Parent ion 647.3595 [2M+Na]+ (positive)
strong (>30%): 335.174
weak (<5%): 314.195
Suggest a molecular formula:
C19H24N2O2
Output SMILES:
O=C(NCCCc1ccccc1)NC(CO)Cc1ccccc1
MS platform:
Bruker timsTOF Pro 2
Energy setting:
20/40/60 eV combined
Collision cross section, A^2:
253.6
